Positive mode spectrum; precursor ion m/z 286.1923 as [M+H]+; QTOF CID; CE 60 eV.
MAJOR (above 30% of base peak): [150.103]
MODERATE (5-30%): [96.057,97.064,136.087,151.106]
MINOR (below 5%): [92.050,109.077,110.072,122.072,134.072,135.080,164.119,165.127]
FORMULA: C17H23N3O
PRECURSOR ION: C17H24N3O+
FRAGMENTS: 150.103 C8H12N3+, 136.087 C7H10N3+, 96.057 C4H6N3+
SMILES: Cc1ccc(C)c(OCc2nnc3n2CC(C)(C)CC3)c1
NAME: 3-[(2,5-dimethylphenoxy)methyl]-6,6-dimethyl-5H,6H,7H,8H-[1,2,4]triazolo[4,3-a]pyridine
